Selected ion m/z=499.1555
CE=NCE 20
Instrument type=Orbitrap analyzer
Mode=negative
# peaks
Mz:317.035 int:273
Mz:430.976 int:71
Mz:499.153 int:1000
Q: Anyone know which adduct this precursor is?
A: [M-H]-
Q: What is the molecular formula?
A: C25H26ClFN4O4
Q: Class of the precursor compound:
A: Benzodiazines
Q: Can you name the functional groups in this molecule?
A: methoxy, tertiary amine, aniline nitrogen, benzene ring, pyrrolidine, pyrimidine, aryl fluoride
Q: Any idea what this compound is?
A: Simotinib
Q: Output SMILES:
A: COc1cc2ncnc(Nc3ccc(F)c(Cl)c3)c2cc1OCCN1CC2(CC2)C2(C1)OCCO2
